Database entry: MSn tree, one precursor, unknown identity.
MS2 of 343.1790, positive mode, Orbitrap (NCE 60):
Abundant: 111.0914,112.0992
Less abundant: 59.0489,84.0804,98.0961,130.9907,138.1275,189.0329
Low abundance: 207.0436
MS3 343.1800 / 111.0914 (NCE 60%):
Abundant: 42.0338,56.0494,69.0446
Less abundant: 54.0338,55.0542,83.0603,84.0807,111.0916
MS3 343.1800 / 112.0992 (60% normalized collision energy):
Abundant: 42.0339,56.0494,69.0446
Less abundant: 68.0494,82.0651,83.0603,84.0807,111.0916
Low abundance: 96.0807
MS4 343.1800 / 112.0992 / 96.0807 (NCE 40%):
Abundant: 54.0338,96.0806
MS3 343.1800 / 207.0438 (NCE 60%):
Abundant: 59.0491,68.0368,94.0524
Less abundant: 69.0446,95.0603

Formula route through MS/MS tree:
C15H27N4O3S+, minus C9H16N2O3S gives C6H11N2+
C15H27N4O3S+, minus C9H15N2O3S gives C6H12N2+, minus H2N gives C6H10N+
What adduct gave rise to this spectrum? [M+H]+. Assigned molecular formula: C15H26N4O3S. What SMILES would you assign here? COCCn1cc(S(=O)(=O)N2CC(N3CCCC3)CC2C)cn1.
